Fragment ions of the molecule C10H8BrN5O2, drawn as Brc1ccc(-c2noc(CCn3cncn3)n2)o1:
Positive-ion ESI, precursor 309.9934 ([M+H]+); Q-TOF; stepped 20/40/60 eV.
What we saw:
peak_list = [(124.0513, 100.0), (70.0402, 98.0, "C2H4N3+"), (184.9352, 53.9, "C5H2BrN2O+"), (156.9404, 39.1), (151.0620, 38.1), (309.9938, 35.9, "C10H9BrN5O2+"), (240.9610, 26.1, "C8H6BrN2O2+"), (116.9338, 23.4, "C3H2Br+"), (170.9563, 16.9, "C5H4BrN2+"), (97.0636, 14.3), (92.0371, 13.8, "C5H4N2+")]
Collision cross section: 160.3
